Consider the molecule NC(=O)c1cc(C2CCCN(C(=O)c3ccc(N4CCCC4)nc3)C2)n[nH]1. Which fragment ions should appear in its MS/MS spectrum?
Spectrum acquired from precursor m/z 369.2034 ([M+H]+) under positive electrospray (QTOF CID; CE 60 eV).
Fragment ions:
| m/z | rel. int. |
|---|---|
| 70.0660 | 40 |
| 78.0352 | 29 |
| 120.0816 | 175 |
| 130.0660 | 27 |
| 132.0691 | 30 |
| 147.0924 | 31 |
| 175.0877 | 999 |
